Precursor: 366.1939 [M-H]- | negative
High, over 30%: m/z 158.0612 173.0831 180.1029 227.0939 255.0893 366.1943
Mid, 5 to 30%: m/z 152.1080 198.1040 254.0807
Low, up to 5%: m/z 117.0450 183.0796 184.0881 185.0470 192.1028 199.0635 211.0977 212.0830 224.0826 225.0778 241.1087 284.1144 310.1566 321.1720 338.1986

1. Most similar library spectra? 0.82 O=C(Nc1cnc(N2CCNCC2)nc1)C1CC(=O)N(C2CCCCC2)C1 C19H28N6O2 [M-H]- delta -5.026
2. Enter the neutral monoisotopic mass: 367.2008
3. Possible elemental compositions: C20H25N5O2 (+1.0 ppm), C14H31Cl2N7 (-1.7 ppm), C14H30ClN5O4 (+6.9 ppm), C17H29N5O2S (-8.2 ppm), C25H25N3 (-10.0 ppm); 35 CHNOPSFCl formulas within 10 ppm
4. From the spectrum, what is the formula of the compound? C20H25N5O2
5. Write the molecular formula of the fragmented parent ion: C20H24N5O2-
6. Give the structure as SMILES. Cn1cnnc1-c1ccc(NC(=O)C2CC(=O)N(C3CCCCC3)C2)cc1
7. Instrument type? Bruker timsTOF Pro 2
8. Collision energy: 40 eV
9. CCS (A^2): 206.2
